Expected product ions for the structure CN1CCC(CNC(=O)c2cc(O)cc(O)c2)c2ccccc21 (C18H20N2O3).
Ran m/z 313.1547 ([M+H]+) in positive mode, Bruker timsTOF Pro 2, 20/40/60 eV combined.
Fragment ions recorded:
| m/z | rel. int. | ion |
|---|---|---|
| 81.0339 | 14 | C5H5O+ |
| 91.0549 | 11 | C7H7+ |
| 99.0924 | 3 | C5H11N2+ |
| 109.0293 | 18 | C6H5O2+ |
| 117.0581 | 11 | C8H7N+ |
| 118.0657 | 17 | C8H8N+ |
| 120.0815 | 6 | C8H10N+ |
| 130.0661 | 18 | C9H8N+ |
| 131.0733 | 16 | C9H9N+ |
| 132.0815 | 31 | C9H10N+ |
| 137.0242 | 34 | C7H5O3+ |
| 143.0739 | 4 | C10H9N+ |
| 144.0816 | 30 | C10H10N+ |
| 145.0889 | 18 | C10H11N+ |
| 158.0970 | 9 | C11H12N+ |
| 159.1044 | 3 | C11H13N+ |
| 160.1129 | 100 | C11H14N+ |
| 193.1003 | 5 |  |
| 313.1547 | 74 | C18H21N2O3+ |
